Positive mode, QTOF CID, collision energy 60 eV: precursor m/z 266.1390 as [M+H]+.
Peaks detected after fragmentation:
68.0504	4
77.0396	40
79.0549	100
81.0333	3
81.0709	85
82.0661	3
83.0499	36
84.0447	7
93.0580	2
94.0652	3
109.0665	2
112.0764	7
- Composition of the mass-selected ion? C14H20NO4+
- Peak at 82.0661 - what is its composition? C5H8N+
- Loss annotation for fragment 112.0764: C8H10O3
- What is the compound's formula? C14H19NO4
- Structure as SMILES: O=C(C1CC2CC2C1)N1CC2CCOC2(C(=O)O)C1
